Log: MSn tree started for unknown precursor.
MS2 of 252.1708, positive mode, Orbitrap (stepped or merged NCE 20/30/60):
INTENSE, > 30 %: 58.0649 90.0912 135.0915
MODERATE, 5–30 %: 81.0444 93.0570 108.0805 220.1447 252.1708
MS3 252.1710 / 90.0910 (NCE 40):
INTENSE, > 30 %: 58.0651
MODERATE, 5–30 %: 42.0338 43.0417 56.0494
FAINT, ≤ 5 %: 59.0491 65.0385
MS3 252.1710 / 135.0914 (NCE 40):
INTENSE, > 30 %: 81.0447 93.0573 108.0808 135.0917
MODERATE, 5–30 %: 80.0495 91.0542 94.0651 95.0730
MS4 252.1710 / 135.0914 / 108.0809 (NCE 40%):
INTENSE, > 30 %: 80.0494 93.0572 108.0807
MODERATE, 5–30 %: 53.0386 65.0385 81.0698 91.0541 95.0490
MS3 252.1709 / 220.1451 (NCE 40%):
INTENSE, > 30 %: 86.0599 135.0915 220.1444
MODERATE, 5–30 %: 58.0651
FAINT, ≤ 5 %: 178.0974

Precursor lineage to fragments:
C13H22N3O2+, minus C9H10N2O gives C4H12NO+
C13H22N3O2+, minus C5H11NO2 gives C8H11N2+, minus CHN gives C7H10N+
C13H22N3O2+, minus CH4O gives C12H18N3O+
- Determine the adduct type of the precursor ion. [M+H]+
- Provide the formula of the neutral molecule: C13H21N3O2
- Structure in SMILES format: C1C(C)Cc2cn[nH]c2C1C(=O)N(C)CCOC
